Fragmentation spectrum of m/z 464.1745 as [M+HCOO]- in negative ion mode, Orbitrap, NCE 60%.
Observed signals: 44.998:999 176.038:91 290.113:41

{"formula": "C23H22FN5O2", "smiles": "O=C(NCCCn1ccnc1)c1nn(-c2ccc(F)cc2)cc1OCc1ccccc1"}
